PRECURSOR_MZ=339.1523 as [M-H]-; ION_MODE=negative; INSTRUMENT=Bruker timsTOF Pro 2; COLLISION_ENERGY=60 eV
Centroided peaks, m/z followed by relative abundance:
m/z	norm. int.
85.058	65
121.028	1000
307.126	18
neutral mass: 340.1598
formula: C17H22F2N2O3
smiles: O=C(NCC1CCCCC1(F)F)N1CCOc2cc(O)ccc2C1
